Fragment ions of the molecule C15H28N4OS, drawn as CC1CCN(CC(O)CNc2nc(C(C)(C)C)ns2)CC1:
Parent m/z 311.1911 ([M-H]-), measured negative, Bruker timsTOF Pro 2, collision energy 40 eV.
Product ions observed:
- 83.024 (5)
- 156.061 (20) <C6H10N3S->
- 178.135 (20)
- 194.128 (4)
- 196.146 (100)
Ion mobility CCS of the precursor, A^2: 186.1
